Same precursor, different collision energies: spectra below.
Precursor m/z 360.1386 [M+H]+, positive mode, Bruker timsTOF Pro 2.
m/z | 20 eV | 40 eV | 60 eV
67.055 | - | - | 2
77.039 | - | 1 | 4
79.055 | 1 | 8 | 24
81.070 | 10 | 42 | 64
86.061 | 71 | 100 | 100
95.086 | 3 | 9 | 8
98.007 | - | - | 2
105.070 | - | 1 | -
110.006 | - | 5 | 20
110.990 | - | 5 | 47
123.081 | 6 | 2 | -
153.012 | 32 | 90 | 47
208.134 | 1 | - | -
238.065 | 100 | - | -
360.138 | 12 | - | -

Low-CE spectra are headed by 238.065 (C10H12N3O2S+); high-CE spectra are headed by 86.061 (C4H8NO+).
Question: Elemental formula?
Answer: C18H21N3O3S
Question: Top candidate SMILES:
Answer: O=C(CC1C=CCCC1)N1CCOCC1c1nnc(-c2cccs2)o1
